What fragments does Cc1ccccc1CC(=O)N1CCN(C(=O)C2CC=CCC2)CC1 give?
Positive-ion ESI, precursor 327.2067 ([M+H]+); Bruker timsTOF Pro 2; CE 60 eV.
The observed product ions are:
LARGE (>30%) | 79.0548, 105.0704
MEDIUM (5-30%) | 77.0391, 81.0705, 87.0922, 103.0547
